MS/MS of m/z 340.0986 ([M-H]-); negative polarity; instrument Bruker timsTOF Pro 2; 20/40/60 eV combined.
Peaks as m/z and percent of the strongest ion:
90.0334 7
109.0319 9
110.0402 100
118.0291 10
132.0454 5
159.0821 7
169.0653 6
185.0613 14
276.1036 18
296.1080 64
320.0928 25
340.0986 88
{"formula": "C19H16FNO4", "name": "3-{[(3'R,4S)-2,3-dihydrospiro[1-benzopyran-4,1'-cyclopropan]-3'-yl]amido}-4-fluorobenzoic acid", "smiles": "O=C(O)c1ccc(F)c(NC(=O)C2CC23CCOc2ccccc23)c1"}
